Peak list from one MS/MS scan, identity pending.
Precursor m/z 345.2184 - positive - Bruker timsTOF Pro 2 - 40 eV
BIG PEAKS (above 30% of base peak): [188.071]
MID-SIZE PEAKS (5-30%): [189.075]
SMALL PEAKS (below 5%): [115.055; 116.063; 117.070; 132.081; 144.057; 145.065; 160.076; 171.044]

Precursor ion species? [M+H]+. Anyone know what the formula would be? C20H28N2O3. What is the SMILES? CC(C)(C)C1CCN(C(=O)c2ccc3c(c2)CCCC(=O)N3)CCO1.
